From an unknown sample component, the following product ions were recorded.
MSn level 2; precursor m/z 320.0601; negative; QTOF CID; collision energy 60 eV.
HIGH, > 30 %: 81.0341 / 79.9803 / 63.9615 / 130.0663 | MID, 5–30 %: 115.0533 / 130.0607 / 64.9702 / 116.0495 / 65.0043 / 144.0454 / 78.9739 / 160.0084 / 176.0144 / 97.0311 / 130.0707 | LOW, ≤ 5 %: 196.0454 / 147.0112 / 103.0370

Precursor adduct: [M-H]-
Formula: C15H15NO5S
Inferred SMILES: O=C(O)c1cc(S(=O)(=O)NC2CCc3ccccc32)c(C)o1
